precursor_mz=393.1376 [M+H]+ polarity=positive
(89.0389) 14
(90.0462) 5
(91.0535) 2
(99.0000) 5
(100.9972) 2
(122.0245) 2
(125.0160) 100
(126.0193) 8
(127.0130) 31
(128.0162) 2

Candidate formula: C23H21ClN2O2. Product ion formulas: 125.0160 C7H6Cl+; 90.0462 C7H6+; 89.0389 C7H5+. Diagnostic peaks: 125.0160 = chlorobenzyl. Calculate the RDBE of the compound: 14. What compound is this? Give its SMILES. c1ccccc1C1(CNC(=O)c2ccc(=O)n(Cc3ccccc3Cl)c2)CC1. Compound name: 1-[(2-chlorophenyl)methyl]-6-oxo-N-[(1-phenylcyclopropyl)methyl]-1,6-dihydropyridine-3-carboxamide. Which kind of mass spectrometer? Bruker timsTOF Pro 2. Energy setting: 60 eV. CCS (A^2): 195.4.
